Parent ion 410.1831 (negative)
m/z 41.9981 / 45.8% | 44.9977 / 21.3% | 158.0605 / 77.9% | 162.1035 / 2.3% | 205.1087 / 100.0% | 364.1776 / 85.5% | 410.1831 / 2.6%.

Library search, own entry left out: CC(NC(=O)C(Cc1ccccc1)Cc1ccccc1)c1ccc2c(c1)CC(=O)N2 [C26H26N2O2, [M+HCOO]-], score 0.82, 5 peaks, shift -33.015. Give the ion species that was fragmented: [M+HCOO]-. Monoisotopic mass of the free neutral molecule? 365.1852. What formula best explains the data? C20H23N5O2. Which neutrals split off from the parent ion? CH2O2 (formic acid from the adduct) to 364.1776. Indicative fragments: 41.9981 = cyanate. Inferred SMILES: O=C(Nc1ccc(N2CCCC2)nc1)NC1CC(=O)N(c2ccccc2)C1. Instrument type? Orbitrap ID-X. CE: NCE 15.
